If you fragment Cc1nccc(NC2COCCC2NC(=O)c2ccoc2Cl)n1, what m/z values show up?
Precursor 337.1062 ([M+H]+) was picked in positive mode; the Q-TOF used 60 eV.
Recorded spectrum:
72.985 104 C3H2Cl+
86.964 205
93.046 82 C5H5N2+
95.061 134 C5H7N2+
110.072 395 C5H8N3+
122.072 131 C6H8N3+
128.974 999 C5H2ClO2+
136.087 159 C7H10N3+
